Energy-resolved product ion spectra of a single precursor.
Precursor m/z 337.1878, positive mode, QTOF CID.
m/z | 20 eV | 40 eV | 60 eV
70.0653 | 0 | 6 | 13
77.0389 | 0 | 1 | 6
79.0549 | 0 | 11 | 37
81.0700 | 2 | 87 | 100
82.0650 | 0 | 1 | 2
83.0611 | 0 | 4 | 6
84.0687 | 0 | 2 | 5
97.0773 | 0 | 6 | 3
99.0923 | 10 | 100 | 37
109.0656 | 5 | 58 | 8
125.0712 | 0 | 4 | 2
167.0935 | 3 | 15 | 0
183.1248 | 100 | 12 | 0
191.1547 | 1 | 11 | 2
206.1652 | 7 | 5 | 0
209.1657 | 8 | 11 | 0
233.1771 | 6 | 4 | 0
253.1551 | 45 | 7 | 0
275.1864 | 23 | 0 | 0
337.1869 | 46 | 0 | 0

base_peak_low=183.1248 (C8H15N4O+); base_peak_high=81.0700 (C6H9+)
{"adduct": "[M+H]+", "fragments": "275.1864 C15H23N4O+; 253.1551 C13H21N2O3+; 209.1657 C12H21N2O+; 191.1547 C12H19N2+; 183.1248 C8H15N4O+; 167.0935 C7H11N4O+; 109.0656 C7H9O+; 99.0923 C5H11N2+", "formula": "C16H24N4O4", "smiles": "Cc1nc(CN2CCN(C(=O)C3(C(=O)O)CCCCC3)CC2)no1"}
